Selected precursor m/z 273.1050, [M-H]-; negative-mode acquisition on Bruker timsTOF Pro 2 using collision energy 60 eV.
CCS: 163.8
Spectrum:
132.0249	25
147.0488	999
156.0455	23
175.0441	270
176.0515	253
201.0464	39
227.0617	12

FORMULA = C15H15FN2O2
SMILES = Cc1cc(F)cc2c(=O)c(C(=O)N3CCCC3)c[nH]c12
